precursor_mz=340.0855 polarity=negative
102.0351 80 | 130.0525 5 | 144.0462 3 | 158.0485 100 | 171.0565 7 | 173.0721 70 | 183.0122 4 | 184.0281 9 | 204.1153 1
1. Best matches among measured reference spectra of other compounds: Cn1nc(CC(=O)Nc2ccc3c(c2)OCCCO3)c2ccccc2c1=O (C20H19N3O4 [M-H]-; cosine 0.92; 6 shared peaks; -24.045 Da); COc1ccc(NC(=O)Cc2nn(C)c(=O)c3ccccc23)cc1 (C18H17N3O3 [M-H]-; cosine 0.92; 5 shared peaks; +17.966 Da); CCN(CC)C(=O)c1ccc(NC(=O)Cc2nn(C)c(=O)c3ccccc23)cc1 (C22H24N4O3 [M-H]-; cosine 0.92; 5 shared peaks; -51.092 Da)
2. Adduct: [M-H]-
3. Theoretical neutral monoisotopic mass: 341.0931
4. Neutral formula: C18H16ClN3O2
5. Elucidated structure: Cc1ccc(NC(=O)Cc2nn(C)c(=O)c3ccccc23)cc1Cl
6. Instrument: Bruker timsTOF Pro 2
7. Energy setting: 40 eV
8. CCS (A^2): 195.9
